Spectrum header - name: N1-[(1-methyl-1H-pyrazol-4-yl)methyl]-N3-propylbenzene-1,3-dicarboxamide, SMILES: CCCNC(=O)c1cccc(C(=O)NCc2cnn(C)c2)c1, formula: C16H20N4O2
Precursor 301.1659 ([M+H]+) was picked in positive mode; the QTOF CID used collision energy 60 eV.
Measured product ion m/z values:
strong (>30%): 95.0607 [C5H7N2+]
medium (5-30%): 77.0388 [C6H5+] 83.0602 [C4H7N2+] 92.0496 [C6H6N+] 103.0182 [C7H3O+] 105.0339 [C7H5O+] 133.0291 [C8H5O2+]
weak (<5%): 68.0497 [C4H6N+] 75.0235 [C6H3+] 120.0447 [C7H6NO+] 148.0389 [C8H6NO2+]
Collision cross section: 177.8
